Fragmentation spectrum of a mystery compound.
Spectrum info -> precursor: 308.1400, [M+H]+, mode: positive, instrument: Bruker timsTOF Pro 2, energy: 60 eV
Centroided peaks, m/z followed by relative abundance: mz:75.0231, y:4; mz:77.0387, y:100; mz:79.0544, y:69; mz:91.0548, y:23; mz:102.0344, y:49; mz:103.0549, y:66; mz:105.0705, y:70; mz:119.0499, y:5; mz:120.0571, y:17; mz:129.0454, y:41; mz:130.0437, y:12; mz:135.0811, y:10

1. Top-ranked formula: C18H17N3O2
2. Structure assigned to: N-[2-(2-methoxyphenyl)ethyl]quinoxaline-2-carboxamide
3. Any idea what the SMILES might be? COc1ccccc1CCNC(=O)c1cnc2ccccc2n1
